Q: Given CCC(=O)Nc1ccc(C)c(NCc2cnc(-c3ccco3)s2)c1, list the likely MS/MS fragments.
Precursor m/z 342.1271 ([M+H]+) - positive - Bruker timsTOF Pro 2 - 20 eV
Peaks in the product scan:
mass | INTENSITY | label
:-: | :-: | :-:
135.092 | 3 | C8H11N2+
152.017 | 35 | C7H6NOS+
164.017 | 57 | C8H6NOS+
191.118 | 42 | C11H15N2O+
286.102 | 23 | C15H16N3OS+
324.118 | 2 | C18H18N3OS+
342.128 | 100 | C18H20N3O2S+
CCS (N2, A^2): 177.5
